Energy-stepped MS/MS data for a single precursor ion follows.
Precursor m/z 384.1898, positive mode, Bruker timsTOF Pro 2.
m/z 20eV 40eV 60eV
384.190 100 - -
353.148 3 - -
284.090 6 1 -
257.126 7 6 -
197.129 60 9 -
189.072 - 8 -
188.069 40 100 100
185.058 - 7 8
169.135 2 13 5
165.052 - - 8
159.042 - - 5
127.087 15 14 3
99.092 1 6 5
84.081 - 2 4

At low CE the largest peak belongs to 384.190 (C19H25F3N3O2+); by high CE, 188.069 (C9H9F3N+) is largest.
Adduct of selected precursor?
[M+H]+
Major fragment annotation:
197.129 C10H17N2O2+, 188.069 C9H9F3N+, 169.135 C9H17N2O+, 127.087 C6H11N2O+
Which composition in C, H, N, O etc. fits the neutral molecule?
C19H24F3N3O2
Inferred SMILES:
c1cc(C2C(C(=O)N3CCNC(C)C3)CCC(=O)N2C)ccc1C(F)(F)F
